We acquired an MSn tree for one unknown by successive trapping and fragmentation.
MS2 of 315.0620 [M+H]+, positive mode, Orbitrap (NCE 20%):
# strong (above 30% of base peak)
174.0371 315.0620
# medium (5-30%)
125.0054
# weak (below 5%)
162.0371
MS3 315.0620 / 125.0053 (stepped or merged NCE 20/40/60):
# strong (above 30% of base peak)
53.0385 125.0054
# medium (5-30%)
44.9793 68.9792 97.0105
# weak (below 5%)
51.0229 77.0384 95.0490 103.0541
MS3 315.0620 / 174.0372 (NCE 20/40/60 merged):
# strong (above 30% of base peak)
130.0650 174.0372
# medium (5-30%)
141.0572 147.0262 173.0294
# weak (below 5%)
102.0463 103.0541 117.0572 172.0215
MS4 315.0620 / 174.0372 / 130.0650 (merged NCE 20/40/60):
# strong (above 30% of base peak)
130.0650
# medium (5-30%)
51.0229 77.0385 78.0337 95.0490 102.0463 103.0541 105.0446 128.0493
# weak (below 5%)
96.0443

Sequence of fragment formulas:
C16H15N2OS2+, minus C10H10N2S gives C6H5OS+
C16H15N2OS2+, minus C6H7NOS gives C10H8NS+, minus CS gives C9H8N+
State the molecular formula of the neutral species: C16H14N2OS2. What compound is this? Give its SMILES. Cc1csc(C(=O)NCc2cccnc2-c2cccs2)c1.
